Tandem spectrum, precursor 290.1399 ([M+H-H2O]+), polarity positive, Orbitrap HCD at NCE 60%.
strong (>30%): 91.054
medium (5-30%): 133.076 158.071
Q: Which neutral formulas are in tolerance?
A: C13H22FNO6 (+0.2 ppm), C17H17N5O (-0.4 ppm), C11H22ClF4N3 (-2.1 ppm); 12 CHNOPSFCl formulas within 5 ppm
Q: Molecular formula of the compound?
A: C17H17N5O
Q: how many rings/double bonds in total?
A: 12
Q: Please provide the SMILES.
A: Nc1nc(NCc2ccccc2)nc(-c2ccccc2CO)n1
Q: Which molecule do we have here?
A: Ogerin
